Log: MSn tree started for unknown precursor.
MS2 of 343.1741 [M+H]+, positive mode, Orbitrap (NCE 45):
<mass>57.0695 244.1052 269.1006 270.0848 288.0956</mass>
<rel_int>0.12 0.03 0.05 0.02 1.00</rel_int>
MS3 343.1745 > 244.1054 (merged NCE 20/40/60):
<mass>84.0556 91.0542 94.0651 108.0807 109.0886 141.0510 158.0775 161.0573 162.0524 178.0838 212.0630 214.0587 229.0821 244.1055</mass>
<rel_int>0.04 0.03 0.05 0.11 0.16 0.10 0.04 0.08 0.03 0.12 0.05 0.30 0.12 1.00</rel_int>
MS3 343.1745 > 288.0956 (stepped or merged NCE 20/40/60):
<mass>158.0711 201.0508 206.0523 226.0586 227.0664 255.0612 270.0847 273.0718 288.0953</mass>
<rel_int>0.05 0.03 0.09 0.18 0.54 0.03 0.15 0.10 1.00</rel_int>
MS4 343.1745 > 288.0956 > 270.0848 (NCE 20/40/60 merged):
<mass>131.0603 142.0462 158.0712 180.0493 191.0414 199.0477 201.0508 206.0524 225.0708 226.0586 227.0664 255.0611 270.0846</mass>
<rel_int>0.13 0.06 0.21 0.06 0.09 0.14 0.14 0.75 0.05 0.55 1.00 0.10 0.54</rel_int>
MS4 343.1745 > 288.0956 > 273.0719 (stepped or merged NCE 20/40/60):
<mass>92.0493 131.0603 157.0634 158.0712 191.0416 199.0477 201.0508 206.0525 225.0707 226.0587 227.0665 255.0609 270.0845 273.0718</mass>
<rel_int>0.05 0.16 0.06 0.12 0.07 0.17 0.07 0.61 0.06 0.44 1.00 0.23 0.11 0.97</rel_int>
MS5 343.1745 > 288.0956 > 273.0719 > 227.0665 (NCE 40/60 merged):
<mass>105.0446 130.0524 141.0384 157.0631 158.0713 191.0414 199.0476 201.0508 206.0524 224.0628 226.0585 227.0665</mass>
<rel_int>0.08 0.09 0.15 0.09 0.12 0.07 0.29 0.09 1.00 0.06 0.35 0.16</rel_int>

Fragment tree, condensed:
C16H22F3N4O+ -(C5H9NO)-> C11H13F3N3+
C16H22F3N4O+ -(CH10FN)-> C15H12F2N3O+ -(H2O)-> C15H10F2N3+
C16H22F3N4O+ -(CH10FN)-> C15H12F2N3O+ -(CH3)-> C14H9F2N3O+
Give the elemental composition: C16H21F3N4O
Known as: 5-tert-butyl-N-(2-methylpropyl)-7-(trifluoromethyl)pyrazolo[1,5-a]pyrimidine-2-carboxamide
Write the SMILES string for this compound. C(C)(C)(C)c1cc(C(F)(F)F)n2nc(C(=O)NCC(C)C)cc2n1
